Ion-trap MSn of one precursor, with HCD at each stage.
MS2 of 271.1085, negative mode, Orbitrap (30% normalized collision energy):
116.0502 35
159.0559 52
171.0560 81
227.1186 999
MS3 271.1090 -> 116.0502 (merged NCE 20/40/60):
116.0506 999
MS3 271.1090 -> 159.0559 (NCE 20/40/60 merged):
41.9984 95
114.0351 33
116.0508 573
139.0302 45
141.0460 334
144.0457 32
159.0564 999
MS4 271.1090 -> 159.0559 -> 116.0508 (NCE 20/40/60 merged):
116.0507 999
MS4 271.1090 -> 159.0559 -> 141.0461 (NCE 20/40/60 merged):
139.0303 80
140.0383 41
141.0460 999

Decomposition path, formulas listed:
C15H15N2O3- -(C7H9NO3)-> C8H6N-
C15H15N2O3- -(C6H8O2)-> C9H7N2O- -(CHNO)-> C8H6N-
C15H15N2O3- -(C6H8O2)-> C9H7N2O- -(H2O)-> C9H5N2-
1. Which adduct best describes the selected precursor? [M-H]-
2. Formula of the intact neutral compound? C15H16N2O3
3. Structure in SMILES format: O=C(O)CC1CCCN1C(=O)c1ccc2cc[nH]c2c1
